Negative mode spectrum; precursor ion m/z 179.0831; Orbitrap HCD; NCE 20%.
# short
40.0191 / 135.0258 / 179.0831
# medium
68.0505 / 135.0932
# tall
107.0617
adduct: [M-H]-
neutral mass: 180.0899
formula: C9H12N2O2
groups: carboxylic acid; pyrazole
smiles: O=C(O)c1cc(C2CC2)nn1CC
